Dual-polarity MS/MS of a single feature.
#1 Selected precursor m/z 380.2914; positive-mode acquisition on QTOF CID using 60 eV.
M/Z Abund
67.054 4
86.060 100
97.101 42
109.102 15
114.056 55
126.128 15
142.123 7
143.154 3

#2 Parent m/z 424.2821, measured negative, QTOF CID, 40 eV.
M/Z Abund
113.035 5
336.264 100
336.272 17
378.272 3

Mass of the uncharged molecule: 379.2841 from 380.2914 as [M+H]+; 379.2839 from 424.2821 as [M+HCOO]-.
Neutral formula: C21H37N3O3. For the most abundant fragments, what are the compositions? from the [M+HCOO]- precursor, 336.264 C19H34N3O2-, 113.035 C4H5N2O2-. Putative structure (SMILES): CC(=O)N(C)CC(=O)NCC1CCC(CNC(=O)C2CCC(C)CC2)CC1.
